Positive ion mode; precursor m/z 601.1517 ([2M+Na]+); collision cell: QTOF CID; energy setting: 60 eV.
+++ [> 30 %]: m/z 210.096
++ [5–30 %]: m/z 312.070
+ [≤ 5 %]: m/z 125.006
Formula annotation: C12H19NO3S2. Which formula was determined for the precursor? C24H38N2NaO6S4+. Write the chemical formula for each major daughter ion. 312.070 C12H19NNaO3S2+, 210.096 C11H16NOS+. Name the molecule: N-ethyl-N-(1-methanesulfonylpropan-2-yl)-4-methylthiophene-3-carboxamide. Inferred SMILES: CCN(C(=O)c1cscc1C)C(C)CS(C)(=O)=O.
